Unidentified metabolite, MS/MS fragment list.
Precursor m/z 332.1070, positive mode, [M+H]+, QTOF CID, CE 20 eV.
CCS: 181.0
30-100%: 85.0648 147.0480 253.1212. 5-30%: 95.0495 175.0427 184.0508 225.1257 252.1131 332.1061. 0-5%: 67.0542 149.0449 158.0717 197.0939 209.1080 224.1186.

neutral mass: 331.0991
precursor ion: C16H18N3O3S+
fragments: 253.1212 C15H15N3O+; 252.1131 C15H14N3O+; 224.1186 C14H14N3+; 184.0508 C10H6N3O+; 147.0480 C6H11O2S+; 67.0542 C5H7+
formula: C16H17N3O3S
rdbe: 10
groups: sulfone, benzene ring, indole
smiles: CS(=O)(=O)C1(c2nc(-c3cccc4[nH]ccc34)no2)CCCC1
